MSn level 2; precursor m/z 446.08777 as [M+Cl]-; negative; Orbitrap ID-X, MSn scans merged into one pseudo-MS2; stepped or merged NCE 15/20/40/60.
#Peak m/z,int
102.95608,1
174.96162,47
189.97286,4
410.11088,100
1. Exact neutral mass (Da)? 411.1184
2. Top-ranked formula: C19H23ClFN3O2S
3. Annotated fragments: 410.11088 C19H22ClFN3O2S-, 189.97286 C6H5ClNO2S-
4. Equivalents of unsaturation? 9
5. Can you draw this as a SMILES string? CN1CCN(C(CNS(=O)(=O)c2ccc(Cl)cc2)c2ccc(F)cc2)CC1
